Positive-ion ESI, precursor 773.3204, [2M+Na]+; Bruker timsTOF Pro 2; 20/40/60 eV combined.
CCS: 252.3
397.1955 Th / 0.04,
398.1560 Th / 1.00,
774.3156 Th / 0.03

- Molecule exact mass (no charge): 375.1657
- Which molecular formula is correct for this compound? C18H24F3NO4
- What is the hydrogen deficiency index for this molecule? 6
- What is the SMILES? COc1cc(CCC(=O)N2CC(C)OCC2C)ccc1OCC(F)(F)F
